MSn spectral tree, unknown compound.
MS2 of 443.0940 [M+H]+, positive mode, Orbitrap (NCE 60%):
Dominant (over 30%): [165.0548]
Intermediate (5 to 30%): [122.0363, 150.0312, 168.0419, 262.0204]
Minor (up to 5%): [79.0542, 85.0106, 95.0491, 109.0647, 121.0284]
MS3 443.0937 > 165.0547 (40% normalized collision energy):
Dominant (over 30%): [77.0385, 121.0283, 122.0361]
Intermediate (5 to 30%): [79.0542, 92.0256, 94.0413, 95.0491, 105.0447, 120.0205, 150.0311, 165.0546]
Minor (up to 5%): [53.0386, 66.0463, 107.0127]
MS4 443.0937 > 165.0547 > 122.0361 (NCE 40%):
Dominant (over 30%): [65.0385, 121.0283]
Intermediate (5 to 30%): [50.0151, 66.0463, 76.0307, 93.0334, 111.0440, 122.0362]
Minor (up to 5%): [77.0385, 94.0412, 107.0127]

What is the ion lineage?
C21H20ClN4O3S+ -(C12H11ClN4S)-> C9H9O3+ -(C2H3O)-> C7H6O2+
formula	C21H19ClN4O3S
smiles	COc1cccc(C(=O)NCCc2csc3nc(-c4ccc(Cl)cc4)nn23)c1OC
